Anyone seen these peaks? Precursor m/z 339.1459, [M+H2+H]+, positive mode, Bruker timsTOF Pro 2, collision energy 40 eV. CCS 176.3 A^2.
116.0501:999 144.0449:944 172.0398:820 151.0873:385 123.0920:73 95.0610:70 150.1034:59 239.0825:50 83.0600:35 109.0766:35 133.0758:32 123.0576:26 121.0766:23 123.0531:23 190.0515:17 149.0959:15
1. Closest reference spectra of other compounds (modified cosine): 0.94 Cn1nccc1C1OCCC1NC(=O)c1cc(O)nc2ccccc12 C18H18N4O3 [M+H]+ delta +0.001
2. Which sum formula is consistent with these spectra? C17H21ClN2O3
3. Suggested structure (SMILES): O=C(c1ccccc1Cl)N1CCC(C(=O)N2CCOCC2)CC1
4. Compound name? 4-[1-(2-chlorobenzoyl)piperidine-4-carbonyl]morpholine
